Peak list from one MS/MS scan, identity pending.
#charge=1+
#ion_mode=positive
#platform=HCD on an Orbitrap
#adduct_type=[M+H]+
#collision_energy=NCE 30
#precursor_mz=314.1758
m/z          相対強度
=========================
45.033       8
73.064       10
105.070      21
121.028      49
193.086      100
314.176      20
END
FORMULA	C19H23NO3
SMILES	O(CCOCC)c1ccc(C(=O)NCCc2ccccc2)cc1
